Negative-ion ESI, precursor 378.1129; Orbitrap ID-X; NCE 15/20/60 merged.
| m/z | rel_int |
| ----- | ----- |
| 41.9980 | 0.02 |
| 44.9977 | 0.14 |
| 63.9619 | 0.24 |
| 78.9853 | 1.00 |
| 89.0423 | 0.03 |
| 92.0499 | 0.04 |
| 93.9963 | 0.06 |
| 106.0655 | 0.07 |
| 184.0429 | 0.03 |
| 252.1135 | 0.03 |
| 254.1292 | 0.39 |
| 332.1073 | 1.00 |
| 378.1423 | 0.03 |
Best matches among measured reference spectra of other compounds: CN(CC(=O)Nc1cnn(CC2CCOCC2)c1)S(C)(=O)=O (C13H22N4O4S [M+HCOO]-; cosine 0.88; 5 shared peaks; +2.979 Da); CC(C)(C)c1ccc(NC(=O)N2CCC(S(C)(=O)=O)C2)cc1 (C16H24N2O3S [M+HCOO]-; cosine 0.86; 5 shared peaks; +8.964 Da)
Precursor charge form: [M+HCOO]-
From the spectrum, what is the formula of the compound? C16H19N3O3S
Fragment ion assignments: 332.1073 C16H18N3O3S-, 254.1292 C15H16N3O-, 78.9853 CH3O2S-
Structure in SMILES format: Cc1ccc(N(CC(=O)NCc2ccncc2)S(C)(=O)=O)cc1
Compound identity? 2-[4-methyl(methylsulfonyl)anilino]-N-(4-pyridinylmethyl)acetamide
